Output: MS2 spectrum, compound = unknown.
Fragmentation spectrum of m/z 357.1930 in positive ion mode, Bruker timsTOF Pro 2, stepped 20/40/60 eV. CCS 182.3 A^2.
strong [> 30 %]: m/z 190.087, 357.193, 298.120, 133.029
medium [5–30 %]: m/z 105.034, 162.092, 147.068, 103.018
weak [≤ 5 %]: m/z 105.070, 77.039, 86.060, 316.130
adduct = [M+H]+
neutral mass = 356.1848
precursor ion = C19H25N4O3+
fragments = 298.120 C16H16N3O3+, 190.087 C11H12NO2+, 162.092 C10H12NO+, 133.029 C8H5O2+, 105.034 C7H5O+
diagnostic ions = 105.034 = benzoyl; 77.039 = phenyl
formula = C19H24N4O3
rdbe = 10
groups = amide, benzene ring, piperidine
smiles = CCN(C)C(=O)c1cccc(C(=O)N2CCC(c3nc(C)no3)CC2)c1
